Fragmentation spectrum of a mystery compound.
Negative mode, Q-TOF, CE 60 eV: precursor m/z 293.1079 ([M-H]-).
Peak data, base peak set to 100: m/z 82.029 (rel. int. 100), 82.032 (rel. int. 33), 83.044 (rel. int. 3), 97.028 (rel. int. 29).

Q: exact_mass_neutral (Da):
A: 294.1150
Q: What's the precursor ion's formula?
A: C13H17N4O2S-
Q: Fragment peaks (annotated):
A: 82.029 C4H4NO-
Q: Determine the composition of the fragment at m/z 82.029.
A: C4H4NO-
Q: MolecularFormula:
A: C13H18N4O2S
Q: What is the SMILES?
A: Cc1cc(NC(=O)NC(C)(C)c2nc(C)c(C)s2)no1
